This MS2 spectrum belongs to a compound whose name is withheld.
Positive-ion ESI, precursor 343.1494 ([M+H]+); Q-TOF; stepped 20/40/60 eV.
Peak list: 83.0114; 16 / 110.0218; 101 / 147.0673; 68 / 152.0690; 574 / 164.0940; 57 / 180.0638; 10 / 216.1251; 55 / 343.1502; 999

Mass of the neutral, [M+H]+ basis: 343.1494 - 1.0073 = 342.1421 Da
Mass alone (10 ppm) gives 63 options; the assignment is C14H17F3N6O, error +1.5 ppm, RDBE 8.
Interpretation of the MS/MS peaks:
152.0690 C6H9F3N+, loss of C8H9N5O
110.0218 C3H3F3N+, loss of C11H15N5O
Annotated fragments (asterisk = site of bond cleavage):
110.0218 *CN(*)CC(F)(F)F
The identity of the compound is Cc1nc(NC2CCCN(CC(F)(F)F)C2=O)c2cnn(C)c2n1, formula C14H17F3N6O.
